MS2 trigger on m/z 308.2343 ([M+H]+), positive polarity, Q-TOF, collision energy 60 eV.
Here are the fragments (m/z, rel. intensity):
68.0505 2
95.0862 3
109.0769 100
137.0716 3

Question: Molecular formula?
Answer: C17H29N3O2
Question: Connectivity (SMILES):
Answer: Cc1n[nH]c(C)c1CC(=O)NC1(CO)CC(C)CC(C)(C)C1
